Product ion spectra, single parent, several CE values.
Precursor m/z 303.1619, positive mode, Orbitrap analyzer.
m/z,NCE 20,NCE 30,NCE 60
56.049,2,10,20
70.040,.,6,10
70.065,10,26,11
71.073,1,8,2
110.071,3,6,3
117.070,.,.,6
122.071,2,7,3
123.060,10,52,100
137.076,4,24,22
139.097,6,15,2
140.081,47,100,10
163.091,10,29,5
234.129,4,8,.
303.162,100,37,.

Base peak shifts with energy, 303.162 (C16H20FN4O+) first, then 123.060 (C8H8F+) at the top of the ramp.
Question: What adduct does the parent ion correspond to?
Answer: [M+H]+
Question: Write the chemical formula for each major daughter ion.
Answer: 139.097 C6H11N4+, 137.076 C9H10F+, 123.060 C8H8F+, 70.065 C4H8N+, 70.040 C2H4N3+, 56.049 C3H6N+
Question: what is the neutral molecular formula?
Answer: C16H19FN4O
Question: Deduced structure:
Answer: Cc1cc(CCC(=O)N2CC(Cn3ccnn3)C2)ccc1F
